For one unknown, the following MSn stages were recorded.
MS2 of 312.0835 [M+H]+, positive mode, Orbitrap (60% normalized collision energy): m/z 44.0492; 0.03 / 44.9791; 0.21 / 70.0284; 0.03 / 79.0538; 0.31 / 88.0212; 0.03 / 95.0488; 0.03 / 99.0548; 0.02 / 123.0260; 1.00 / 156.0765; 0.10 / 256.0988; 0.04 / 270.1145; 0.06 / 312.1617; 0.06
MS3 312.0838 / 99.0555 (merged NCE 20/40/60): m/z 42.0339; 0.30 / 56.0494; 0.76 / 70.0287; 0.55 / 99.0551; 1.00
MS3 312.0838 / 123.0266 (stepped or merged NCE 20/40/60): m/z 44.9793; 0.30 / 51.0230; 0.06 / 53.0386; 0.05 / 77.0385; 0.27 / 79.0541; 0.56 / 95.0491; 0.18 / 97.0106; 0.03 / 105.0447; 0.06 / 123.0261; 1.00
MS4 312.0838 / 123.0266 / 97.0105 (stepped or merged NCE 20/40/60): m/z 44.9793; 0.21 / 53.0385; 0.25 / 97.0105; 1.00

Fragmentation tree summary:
C13H18N3O2S2+, minus C9H11NOS2 gives C4H7N2O+
C13H18N3O2S2+, minus C6H11N3O2S gives C7H7S+, minus C2H2 gives C5H5S+
What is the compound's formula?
C13H17N3O2S2
Top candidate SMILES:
O=C1NCCN1C(=O)N1CCSC(c2cccs2)CC1
